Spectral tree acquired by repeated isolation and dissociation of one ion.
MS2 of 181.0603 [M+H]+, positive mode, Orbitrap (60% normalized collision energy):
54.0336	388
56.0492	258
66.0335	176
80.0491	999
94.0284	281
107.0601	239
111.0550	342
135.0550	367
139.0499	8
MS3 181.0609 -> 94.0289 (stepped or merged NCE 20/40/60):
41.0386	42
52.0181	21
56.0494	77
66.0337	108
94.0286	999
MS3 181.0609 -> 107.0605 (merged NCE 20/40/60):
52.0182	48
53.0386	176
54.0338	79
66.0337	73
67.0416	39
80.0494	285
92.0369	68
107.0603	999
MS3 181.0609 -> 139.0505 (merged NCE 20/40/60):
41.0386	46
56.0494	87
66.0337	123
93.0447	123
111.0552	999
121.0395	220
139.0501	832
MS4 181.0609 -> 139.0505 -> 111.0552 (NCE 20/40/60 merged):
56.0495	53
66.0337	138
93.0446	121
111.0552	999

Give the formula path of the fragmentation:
C8H9N2O3+ -(C3H5NO2)-> C5H4NO+
C8H9N2O3+ -(C2H2O3)-> C6H7N2+
C8H9N2O3+ -(C2H2O)-> C6H7N2O2+ -(CO)-> C5H7N2O+
formula	C8H8N2O3
smiles	CC(=O)Nc1ccc(C(=O)O)nc1
